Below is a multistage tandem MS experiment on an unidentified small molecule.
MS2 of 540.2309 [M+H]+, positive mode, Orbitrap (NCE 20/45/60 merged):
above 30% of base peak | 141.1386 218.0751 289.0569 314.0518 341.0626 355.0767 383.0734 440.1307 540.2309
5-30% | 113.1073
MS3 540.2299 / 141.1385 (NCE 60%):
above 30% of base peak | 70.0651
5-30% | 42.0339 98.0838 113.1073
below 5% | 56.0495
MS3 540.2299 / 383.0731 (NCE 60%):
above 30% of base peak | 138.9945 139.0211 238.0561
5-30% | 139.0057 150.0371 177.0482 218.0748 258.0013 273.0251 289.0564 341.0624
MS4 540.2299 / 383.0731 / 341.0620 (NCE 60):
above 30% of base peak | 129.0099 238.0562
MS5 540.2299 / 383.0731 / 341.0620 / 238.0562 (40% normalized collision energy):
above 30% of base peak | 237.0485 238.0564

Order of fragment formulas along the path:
C27H35ClN7OS+, minus C19H18ClN5OS gives C8H17N2+
C27H35ClN7OS+, minus C8H19N3 gives C19H16ClN4OS+, minus C2H2O gives C17H14ClN4S+
formula: C27H34ClN7OS
smiles: Cc1sc2c(c1C)C(c1ccc(Cl)cc1)=NC(CC(=O)NCCCN1CCN(C)CC1)c1nnc(C)n1-2
name: JQ-35, (S)-
